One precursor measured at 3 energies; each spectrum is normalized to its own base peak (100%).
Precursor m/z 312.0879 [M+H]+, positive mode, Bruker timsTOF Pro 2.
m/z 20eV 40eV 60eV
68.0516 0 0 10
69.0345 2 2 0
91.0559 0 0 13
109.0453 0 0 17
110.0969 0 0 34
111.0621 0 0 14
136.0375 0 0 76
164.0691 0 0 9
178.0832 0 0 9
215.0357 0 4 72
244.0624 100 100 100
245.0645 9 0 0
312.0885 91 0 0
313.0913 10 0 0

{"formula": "C12H16F3NO3S", "smiles": "C1CC1C(=O)N1CC2C(C(F)(F)F)(CCCS2(=O)=O)C1"}
